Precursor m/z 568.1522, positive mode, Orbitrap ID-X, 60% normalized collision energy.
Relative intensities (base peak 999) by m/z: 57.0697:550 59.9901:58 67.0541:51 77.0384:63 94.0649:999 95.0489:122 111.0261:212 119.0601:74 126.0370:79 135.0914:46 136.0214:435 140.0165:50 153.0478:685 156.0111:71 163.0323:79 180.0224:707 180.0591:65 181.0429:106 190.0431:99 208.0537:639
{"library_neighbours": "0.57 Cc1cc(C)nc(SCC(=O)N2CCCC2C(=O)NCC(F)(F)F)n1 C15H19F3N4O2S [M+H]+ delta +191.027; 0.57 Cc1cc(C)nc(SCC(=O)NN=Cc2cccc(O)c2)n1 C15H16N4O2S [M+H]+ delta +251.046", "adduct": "[M+H]+", "neutral_mass": "567.1458", "formula": "C23H29N5O8S2", "class": "Beta lactams", "name": "Cefcapene pivoxil", "smiles": "N12C(=O)C(NC(=O)C(=CCC)c3csc(N)n3)C1SCC(COC(N)=O)=C2C(=O)OCOC(=O)C(C)(C)C"}
